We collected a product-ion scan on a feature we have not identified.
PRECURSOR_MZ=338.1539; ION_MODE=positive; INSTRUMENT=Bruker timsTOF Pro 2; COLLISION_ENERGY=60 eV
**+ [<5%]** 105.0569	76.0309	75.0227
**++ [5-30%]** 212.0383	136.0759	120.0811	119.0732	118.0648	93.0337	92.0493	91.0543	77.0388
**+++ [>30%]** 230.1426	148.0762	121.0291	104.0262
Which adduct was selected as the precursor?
[M+H]+
Determine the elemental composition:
C16H23N3O3S
Elucidated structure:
S(=O)(=O)(NCC)c1ccc(C(=O)N2CC3CN(C)CC3C2)cc1
